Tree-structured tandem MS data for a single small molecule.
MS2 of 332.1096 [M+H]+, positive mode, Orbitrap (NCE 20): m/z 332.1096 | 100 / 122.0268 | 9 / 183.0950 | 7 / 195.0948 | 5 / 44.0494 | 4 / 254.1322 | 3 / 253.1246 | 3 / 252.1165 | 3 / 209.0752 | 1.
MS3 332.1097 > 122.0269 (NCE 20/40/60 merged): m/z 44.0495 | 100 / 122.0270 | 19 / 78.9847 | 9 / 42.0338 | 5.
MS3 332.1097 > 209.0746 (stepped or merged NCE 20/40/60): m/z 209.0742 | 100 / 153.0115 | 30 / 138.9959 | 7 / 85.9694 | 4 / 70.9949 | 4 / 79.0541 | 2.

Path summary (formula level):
C13H22N3O3S2+ -(C10H14N2OS)-> C3H8NO2S+
C13H22N3O3S2+ -(C3H9NO2S)-> C10H13N2OS+
Formula	C13H21N3O3S2
Smiles	CCC1CCc2nc(NC(=O)CN(C)S(C)(=O)=O)sc2C1
